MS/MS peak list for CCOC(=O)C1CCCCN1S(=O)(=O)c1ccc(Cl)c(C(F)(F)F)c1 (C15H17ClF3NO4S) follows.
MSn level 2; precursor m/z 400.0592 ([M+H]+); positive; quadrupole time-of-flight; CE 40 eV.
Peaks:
ABUNDANT [above 30% of base peak]: 178.9878 [C7H3ClF3+]; 206.9940; 242.9500 [C7H3ClF3O2S+]; 326.0234 [C12H12ClF3NO2S+].
Collision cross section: 178.7
